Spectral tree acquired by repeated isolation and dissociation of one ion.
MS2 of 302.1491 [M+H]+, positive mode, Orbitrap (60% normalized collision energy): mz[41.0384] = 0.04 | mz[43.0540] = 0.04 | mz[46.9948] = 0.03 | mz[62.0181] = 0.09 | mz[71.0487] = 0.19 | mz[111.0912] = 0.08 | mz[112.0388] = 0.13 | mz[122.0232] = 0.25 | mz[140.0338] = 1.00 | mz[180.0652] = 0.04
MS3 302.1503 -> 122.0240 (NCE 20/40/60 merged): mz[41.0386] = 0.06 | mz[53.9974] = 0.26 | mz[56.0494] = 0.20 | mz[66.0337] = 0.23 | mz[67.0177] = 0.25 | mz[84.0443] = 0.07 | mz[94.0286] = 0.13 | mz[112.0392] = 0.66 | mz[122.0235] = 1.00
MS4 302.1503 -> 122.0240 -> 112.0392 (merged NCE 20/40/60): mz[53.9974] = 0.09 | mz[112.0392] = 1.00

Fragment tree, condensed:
C16H20N3O3+ -(C10H16N2O)-> C6H4NO2+
Q: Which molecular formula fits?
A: C16H19N3O3
Q: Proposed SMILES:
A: C1CC(Oc2ncccc2C(=O)N2CCC(C#N)CC2)CO1
